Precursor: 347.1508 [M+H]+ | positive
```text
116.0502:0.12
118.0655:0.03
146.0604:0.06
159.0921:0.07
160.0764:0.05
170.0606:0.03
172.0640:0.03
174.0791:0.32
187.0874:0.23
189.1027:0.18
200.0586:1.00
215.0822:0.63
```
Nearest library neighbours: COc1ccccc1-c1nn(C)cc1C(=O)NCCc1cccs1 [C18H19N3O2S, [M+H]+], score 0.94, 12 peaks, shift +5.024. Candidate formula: C20H18N4O2. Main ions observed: 215.0822 C12H11N2O2+, 200.0586 C11H8N2O2+, 174.0791 C10H10N2O+. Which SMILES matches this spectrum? COc1ccccc1-c1nn(C)cc1C(=O)NCc1cccc(C#N)c1. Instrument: Bruker timsTOF Pro 2. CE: 40 eV. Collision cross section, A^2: 188.7.
